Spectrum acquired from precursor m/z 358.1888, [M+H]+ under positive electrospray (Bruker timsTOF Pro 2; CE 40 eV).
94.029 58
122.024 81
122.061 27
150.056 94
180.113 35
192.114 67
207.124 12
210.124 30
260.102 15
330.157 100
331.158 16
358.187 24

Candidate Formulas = C18H23F4N3 (-3.6 ppm), C18H23N5O3 (+4.0 ppm), C14H29ClFN3O4 (-4.3 ppm), C16H25F2N5S (+4.6 ppm), C23H23N3O (-7.2 ppm); 43 CHNOPSFCl formulas within 10 ppm
Formula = C18H23N5O3
Fragments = 330.157 C16H20N5O3+; 192.114 C10H14N3O+; 180.113 C9H14N3O+; 150.056 C8H8NO2+; 122.061 C7H8NO+; 122.024 C6H4NO2+; 94.029 C5H4NO+
Smiles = CCOc1cc(C(=O)N2CCC(c3cc(O)nc(N(C)C)n3)C2)ccn1
